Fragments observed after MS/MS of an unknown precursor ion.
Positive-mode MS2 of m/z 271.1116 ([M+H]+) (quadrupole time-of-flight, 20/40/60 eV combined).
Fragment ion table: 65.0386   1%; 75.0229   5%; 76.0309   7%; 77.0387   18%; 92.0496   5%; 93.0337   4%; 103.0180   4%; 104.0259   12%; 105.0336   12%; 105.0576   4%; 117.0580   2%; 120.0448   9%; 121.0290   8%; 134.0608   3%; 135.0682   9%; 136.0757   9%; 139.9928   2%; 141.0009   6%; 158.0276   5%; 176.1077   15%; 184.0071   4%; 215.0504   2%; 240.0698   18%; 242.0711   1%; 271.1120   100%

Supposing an [M+H]+ ion, M works out to 271.1116 - 1.0073 = 270.1043 Da.
Of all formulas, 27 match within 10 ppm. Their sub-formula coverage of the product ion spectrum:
C10H12F2N6O +1.0 ppm, 87%
C12H16ClFN4 -1.6 ppm, 48%
C12H18N2O3S +1.9 ppm, 97%
C17H15FO2 -4.8 ppm, 45%
No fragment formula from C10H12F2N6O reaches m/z 139.9928, yet C12H18N2O3S explains it as C6H4O2S+.
Consensus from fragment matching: C12H18N2O3S (+1.9 ppm error, RDBE 5).
Peak-by-peak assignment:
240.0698 C11H14NO3S+, loss of methylamine (CH5N)
136.0757 C8H10NO+, loss of C4H9NO2S
105.0336 C7H5O+, loss of C5H14N2O2S; benzoyl
104.0259 C7H4O+, loss of C5H15N2O2S
77.0387 C6H5+, loss of C6H14N2O3S; phenyl
Annotation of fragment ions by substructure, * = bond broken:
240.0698 *C(=O)c1ccc(S(=O)(=O)NCC(C)C)cc1
136.0757 *c1ccc(C(=O)NC)cc1
105.0336 *C(=O)c1ccc(*)cc1
104.0259 *C(=O)c1ccc(*)cc1
Candidate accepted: CNC(=O)c1ccc(S(=O)(=O)NCC(C)C)cc1, C12H18N2O3S.
